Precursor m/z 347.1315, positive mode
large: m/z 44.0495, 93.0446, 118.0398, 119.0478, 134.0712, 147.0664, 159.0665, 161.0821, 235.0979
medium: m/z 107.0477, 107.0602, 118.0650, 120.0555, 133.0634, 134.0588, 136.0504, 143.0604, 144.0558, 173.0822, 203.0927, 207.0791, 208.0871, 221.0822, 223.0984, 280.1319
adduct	[M+H]+
formula	C17H16F2N4O2
smiles	FC(F)Oc1cccc(C2CN(c3ncnc4[nH]ccc34)CCO2)c1
instrument	Orbitrap ID-X
collision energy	NCE 60
